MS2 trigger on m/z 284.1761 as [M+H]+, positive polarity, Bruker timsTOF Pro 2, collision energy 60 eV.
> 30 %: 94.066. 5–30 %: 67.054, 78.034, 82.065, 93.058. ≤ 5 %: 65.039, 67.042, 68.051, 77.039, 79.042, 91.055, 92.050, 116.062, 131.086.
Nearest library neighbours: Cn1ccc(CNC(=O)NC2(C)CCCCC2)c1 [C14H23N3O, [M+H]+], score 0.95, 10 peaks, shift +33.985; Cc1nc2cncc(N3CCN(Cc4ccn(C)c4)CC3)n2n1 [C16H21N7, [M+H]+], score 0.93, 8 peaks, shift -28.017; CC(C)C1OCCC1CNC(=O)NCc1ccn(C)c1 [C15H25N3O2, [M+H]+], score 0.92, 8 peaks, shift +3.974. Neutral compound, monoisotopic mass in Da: 283.1685. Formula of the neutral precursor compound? C17H21N3O. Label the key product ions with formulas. 94.066 C6H8N+; 93.058 C6H7N+; 91.055 C7H7+; 82.065 C5H8N+; 78.034 C5H4N+. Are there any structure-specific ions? 91.055 = benzyl/tropylium, 77.039 = phenyl. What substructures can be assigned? urea; benzene ring. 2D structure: Cn1ccc(CNC(=O)NC2(C)Cc3ccccc3C2)c1.
